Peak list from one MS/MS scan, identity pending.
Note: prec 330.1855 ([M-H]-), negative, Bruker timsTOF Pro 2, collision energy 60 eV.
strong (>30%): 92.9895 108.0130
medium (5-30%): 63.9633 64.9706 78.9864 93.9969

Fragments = 108.0130 C2H6NO2S-, 92.9895 CH3NO2S-, 78.9864 CH3O2S-
Formula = C15H29N3O3S
Rdbe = 3
Groups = sulfonamide, urea
Name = N-[2-(methylsulfamoyl)ethyl]-9-azaspiro[5.6]dodecane-9-carboxamide
Smiles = CNS(=O)(=O)CCNC(=O)N1CCCC2(CCCCC2)CC1
